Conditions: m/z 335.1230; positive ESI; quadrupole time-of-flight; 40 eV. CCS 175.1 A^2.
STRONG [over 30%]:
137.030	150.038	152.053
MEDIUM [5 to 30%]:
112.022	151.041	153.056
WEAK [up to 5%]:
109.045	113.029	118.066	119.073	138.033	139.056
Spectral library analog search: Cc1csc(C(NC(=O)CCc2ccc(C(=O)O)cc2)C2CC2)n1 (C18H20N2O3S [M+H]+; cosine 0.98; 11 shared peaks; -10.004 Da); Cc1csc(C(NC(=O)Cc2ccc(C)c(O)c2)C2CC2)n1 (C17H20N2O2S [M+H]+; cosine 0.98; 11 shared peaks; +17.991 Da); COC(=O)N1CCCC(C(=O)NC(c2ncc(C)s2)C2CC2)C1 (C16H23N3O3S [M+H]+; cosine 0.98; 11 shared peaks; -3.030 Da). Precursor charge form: [M+H]+. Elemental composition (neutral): C17H19FN2O2S. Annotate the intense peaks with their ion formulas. 152.053 C8H10NS+; 150.038 C8H8NS+; 137.030 C7H7NS+. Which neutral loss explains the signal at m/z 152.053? C9H10FNO2. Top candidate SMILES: COc1ccc(F)cc1CC(=O)NC(c1nc(C)cs1)C1CC1. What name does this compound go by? N-[cyclopropyl(4-methyl-1,3-thiazol-2-yl)methyl]-2-(5-fluoro-2-methoxyphenyl)acetamide.
